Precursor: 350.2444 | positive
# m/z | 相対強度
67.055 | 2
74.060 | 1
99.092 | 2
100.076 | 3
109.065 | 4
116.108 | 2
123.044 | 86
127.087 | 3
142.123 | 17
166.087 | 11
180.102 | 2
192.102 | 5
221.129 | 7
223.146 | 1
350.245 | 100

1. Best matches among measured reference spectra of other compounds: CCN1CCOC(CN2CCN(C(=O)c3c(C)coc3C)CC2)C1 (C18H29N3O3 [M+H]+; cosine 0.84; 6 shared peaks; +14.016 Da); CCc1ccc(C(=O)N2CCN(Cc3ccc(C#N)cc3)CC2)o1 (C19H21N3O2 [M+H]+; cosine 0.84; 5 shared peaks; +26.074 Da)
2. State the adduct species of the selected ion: [M+H]+
3. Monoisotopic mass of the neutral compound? 349.2365
4. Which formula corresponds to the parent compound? C19H31N3O3
5. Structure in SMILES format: Cc1cc(C)c(C(=O)N2CCN(CC3CN(C(C)C)CCO3)CC2)o1
6. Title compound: 2-{[4-(3,5-dimethylfuran-2-carbonyl)piperazin-1-yl]methyl}-4-(propan-2-yl)morpholine
7. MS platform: Bruker timsTOF Pro 2
8. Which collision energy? stepped 20/40/60 eV
9. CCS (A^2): 181.7
